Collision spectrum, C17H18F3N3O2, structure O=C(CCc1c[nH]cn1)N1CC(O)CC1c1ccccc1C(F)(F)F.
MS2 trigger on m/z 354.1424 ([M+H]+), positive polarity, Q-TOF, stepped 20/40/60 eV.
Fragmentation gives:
30-100%:
81.0455 / 123.0562 / 232.0953 [C11H13F3NO+] / 354.1431 [C17H19F3N3O2+]
5-30%:
95.0612 / 174.0725 / 194.0788
0-5%:
147.0615 / 154.0663 / 214.0847 [C11H11F3N+]
